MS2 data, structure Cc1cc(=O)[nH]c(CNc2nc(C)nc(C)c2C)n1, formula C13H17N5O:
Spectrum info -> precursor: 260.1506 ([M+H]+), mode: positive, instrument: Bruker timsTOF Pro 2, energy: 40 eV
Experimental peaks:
s, 30-100%: 150.1037. m, 5-30%: 109.0769 / 202.0980 / 177.1146 / 260.1518 / 121.0769 / 187.0748. w, 0-5%: 111.0563.
